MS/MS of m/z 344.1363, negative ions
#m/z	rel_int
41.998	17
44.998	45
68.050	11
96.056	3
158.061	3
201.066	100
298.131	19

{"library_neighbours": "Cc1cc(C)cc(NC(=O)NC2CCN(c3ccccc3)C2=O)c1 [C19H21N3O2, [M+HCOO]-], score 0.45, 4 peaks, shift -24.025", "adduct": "[M+HCOO]-", "candidate_formulas": "C15H17N5O2 (-0.4 ppm), C12H21ClF3N3 (+1.6 ppm), C9H23Cl2N7 (-3.7 ppm), C10H17F4N5O (+3.9 ppm); 13 CHNOPSFCl formulas within 5 ppm", "formula": "C15H17N5O2", "neutral_losses": "CH2O2 (formic acid from the adduct) to 298.131", "groups": "amide; benzene ring", "smiles": "CCn1nncc1C(=O)N1Cc2ccccc2CC1C(N)=O", "instrument": "Orbitrap ID-X", "collision_energy": "merged NCE 15/20/60"}
